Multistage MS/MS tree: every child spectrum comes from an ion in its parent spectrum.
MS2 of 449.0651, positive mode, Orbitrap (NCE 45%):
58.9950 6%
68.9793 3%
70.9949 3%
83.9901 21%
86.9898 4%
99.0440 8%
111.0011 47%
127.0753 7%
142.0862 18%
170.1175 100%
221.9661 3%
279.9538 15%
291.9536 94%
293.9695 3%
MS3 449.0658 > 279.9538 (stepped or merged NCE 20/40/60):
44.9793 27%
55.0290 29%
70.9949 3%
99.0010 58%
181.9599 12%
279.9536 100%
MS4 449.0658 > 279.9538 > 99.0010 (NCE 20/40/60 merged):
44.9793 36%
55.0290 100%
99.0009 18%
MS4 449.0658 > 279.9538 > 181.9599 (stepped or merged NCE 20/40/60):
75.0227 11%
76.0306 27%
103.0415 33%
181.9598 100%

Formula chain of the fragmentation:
C19H22BrN4O2S+ -(C9H15NO2)-> C10H7BrN3S+
Adduct: [M+H]+
Formula: C19H21BrN4O2S
Smiles: c1(-c2ccc(Br)cc2)nnc2sc(CN3CCCC(C(=O)OCC)C3)cn12
